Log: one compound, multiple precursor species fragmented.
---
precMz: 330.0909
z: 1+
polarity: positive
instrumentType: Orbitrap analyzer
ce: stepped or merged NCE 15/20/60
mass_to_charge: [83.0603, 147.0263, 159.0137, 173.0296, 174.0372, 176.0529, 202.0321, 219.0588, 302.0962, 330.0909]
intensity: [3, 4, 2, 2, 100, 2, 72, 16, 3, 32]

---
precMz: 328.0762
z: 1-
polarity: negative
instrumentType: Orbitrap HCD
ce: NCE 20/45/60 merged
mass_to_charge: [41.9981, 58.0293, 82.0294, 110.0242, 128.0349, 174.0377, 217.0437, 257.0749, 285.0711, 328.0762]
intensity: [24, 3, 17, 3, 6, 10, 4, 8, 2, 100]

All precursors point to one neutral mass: 329.0836 from 330.0909 as [M+H]+; 329.0835 from 328.0762 as [M-H]-.
Question: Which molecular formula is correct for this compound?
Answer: C16H15N3O3S
Question: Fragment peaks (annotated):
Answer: from the [M-H]- precursor, 257.0749 C14H13N2OS-, 217.0437 C11H9N2OS-, 174.0377 C10H8NS-, 82.0294 C4H4NO-, 41.9981 CNO-
Question: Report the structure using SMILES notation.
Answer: Cc1csc(-c2cccc(C(=O)NC3CCC(=O)NC3=O)c2)n1
